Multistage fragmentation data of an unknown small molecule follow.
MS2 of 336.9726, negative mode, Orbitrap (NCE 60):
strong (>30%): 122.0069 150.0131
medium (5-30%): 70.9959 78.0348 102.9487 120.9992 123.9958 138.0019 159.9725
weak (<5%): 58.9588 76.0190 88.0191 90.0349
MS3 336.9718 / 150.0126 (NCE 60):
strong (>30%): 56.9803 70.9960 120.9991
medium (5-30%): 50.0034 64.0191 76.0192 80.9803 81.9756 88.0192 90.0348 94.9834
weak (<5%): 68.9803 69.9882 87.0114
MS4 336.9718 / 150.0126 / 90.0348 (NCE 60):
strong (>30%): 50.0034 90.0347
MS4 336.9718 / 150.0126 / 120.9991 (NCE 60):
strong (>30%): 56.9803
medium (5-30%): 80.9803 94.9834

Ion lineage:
C13H7Cl2N4OS-, minus C7H3Cl2NO gives C6H4N3S-, minus N2S gives C6H4N-
C13H7Cl2N4OS-, minus C7H3Cl2NO gives C6H4N3S-, minus HN2 gives C6H3NS-
ADDUCT: [M-H]-
FORMULA: C13H8Cl2N4OS
NAME: BTdCPU
SMILES: O=C(Nc1ccc(Cl)c(Cl)c1)Nc1ccc2nnsc2c1
